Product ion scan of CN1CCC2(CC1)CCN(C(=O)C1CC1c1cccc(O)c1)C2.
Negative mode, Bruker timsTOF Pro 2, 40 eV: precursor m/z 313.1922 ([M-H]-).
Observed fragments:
106.042	9
107.050	12
131.052	12
133.068	25
159.045	100
313.190	86
CCS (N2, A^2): 176.4
